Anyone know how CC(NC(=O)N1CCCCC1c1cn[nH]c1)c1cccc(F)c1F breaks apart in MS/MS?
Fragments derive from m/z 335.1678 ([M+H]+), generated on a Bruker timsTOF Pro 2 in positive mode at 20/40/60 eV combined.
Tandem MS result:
84.0817   100% | 141.0516   10% | 267.1312   9% | 152.1188   5% | 81.0458   5% | 101.0391   4% | 135.0922   4% | 335.1688   3% | 107.0610   2% | 121.0456   2%
